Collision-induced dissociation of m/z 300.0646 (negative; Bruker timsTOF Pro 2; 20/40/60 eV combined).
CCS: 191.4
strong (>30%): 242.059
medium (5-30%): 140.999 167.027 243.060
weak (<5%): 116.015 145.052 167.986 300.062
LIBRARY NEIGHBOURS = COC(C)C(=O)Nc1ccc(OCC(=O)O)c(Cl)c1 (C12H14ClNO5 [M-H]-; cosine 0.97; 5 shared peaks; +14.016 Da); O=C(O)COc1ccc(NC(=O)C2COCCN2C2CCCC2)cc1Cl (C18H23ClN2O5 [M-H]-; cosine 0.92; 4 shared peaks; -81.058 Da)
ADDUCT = [M-H]-
FORMULA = C13H16ClNO5
FRAGMENTS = 242.059 C11H13ClNO3-
SMILES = COC(C)(C)C(=O)Nc1ccc(OCC(=O)O)c(Cl)c1
